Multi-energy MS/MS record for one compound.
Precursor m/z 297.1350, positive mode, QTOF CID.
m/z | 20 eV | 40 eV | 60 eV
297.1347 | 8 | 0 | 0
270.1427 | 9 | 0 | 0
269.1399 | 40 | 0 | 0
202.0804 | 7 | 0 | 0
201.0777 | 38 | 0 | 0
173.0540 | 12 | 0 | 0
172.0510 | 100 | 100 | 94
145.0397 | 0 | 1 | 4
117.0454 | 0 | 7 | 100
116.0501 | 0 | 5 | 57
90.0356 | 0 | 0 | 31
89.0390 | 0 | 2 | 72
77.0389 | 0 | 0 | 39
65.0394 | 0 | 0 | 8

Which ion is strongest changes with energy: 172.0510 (C9H6N3O+) at the low end, 117.0454 (C7H5N2+) at the high end.
The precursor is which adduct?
[M+H-NH3]+
Determine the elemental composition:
C16H19N5O2
What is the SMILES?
NC(=O)CN(C(=O)c1cnn(-c2ccccc2)n1)C1CCCC1
Putative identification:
2-[N-cyclopentyl-1-(2-phenyl-2H-1,2,3-triazol-4-yl)formamido]acetamide
